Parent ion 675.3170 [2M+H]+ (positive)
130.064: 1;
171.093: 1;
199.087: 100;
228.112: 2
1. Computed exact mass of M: 337.1539
2. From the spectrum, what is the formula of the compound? C18H19N5O2
3. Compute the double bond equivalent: 12
4. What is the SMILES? Cc1cc(C)n(-c2ccc(C(=O)NCc3nnc(C4CC4)o3)cc2)n1
5. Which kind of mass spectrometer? Bruker timsTOF Pro 2
6. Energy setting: 60 eV
7. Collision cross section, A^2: 261.7
